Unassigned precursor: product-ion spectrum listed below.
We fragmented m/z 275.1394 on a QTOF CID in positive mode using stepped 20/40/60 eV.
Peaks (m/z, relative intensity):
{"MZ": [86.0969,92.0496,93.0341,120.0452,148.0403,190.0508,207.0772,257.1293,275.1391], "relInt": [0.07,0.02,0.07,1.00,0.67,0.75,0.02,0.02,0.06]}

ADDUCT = [M+H]+
FORMULA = C15H18N2O3
SMILES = CC1(CNC(=O)CC2Oc3ccccc3NC2=O)CC1
